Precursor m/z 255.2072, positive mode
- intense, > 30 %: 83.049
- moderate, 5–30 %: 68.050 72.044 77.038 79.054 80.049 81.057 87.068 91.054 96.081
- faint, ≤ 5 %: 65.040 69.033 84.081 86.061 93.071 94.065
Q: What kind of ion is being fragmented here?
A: [M+H]+
Q: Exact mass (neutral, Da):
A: 254.1994
Q: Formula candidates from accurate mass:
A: C14H26N2O2 (+1.9 ppm), C7H23FN8O (+8.0 ppm)
Q: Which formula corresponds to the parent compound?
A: C14H26N2O2
Q: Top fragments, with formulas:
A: 96.081 C6H10N+; 91.054 C7H7+; 83.049 C5H7O+; 81.057 C5H7N+; 80.049 C5H6N+; 79.054 C6H7+; 77.038 C6H5+; 72.044 C3H6NO+
Q: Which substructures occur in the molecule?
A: amide; secondary amine
Q: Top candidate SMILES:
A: C12CCCOC1CC2NCC(C)(C)C(=O)NCC
Q: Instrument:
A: Bruker timsTOF Pro 2
Q: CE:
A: 60 eV
Q: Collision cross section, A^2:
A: 161.0
